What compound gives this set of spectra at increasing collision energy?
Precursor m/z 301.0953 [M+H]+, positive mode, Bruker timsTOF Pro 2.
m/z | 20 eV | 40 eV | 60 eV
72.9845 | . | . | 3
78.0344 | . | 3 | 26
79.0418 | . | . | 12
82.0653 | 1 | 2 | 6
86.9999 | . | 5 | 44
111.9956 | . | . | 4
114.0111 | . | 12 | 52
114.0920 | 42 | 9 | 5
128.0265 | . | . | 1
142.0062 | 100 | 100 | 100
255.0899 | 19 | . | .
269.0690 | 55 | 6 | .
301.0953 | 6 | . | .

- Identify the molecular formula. C13H17ClN2O4
- What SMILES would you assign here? COCC1(C(=O)O)CCCN1C(=O)c1cc(Cl)cn1C
